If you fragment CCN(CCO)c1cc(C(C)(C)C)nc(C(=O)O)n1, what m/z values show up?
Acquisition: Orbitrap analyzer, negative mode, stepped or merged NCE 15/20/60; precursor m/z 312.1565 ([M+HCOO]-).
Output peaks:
266.151	999	C13H20N3O3-
44.998	225	CHO2-
222.161	44	C12H20N3O-
194.129	23	C10H16N3O-
